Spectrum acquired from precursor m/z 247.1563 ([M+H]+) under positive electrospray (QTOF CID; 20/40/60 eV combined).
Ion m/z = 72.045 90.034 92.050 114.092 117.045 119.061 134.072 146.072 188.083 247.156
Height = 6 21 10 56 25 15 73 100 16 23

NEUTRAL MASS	246.1481
PRECURSOR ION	C13H19N4O+
FRAGMENTS	146.072 C8H8N3+, 134.072 C7H8N3+, 114.092 C6H12NO+
FORMULA	C13H18N4O
RDBE	7
GROUPS	amide; aniline nitrogen; nitrile; pyridine
SMILES	c1(C)ccc(C#N)c(NCCC(=O)NCCC)n1
